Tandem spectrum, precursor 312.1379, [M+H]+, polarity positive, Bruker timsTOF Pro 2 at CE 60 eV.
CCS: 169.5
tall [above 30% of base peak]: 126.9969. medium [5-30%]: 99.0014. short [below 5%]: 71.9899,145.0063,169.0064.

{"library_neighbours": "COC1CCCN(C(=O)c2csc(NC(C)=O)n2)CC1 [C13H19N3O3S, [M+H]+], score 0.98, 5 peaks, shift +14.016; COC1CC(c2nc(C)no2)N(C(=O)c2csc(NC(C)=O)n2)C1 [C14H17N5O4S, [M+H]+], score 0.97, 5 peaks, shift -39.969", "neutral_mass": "311.1304", "candidate_formulas": "C14H21N3O3S (+0.8 ppm), C12H23FNO5P (+2.7 ppm), C15H14FN7 (+3.7 ppm), C19H18FNO2 (-4.9 ppm); 35 CHNOPSFCl formulas within 10 ppm", "formula": "C14H21N3O3S", "fragments": "169.0064 C6H5N2O2S+; 126.9969 C4H3N2OS+; 99.0014 C3H3N2S+", "rdbe": "6", "smiles": "C(OC)C1CCCCN(C(=O)c2csc(NC(C)=O)n2)C1"}
